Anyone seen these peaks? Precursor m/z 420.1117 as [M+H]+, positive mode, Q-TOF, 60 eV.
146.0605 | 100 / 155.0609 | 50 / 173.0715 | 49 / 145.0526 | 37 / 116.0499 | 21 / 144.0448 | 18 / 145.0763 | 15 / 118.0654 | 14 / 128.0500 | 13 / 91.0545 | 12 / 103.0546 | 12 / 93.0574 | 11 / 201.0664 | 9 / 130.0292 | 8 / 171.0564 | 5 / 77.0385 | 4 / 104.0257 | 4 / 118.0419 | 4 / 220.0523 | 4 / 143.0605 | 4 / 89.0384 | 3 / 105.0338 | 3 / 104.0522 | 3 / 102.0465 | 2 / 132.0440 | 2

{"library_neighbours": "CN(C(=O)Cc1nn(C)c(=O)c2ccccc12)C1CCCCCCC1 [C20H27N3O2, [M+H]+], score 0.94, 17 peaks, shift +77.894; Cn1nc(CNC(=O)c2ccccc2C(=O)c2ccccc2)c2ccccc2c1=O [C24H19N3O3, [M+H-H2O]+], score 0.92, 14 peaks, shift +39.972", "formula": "C23H18ClN3O3", "fragments": "173.0715 C10H9N2O+, 155.0609 C10H7N2+, 116.0499 C8H6N+", "diagnostic_ions": "77.0385 = phenyl", "smiles": "c1ccc2c(=O)n(C)nc(CC(=O)Nc3ccc(Oc4ccccc4Cl)cc3)c2c1"}
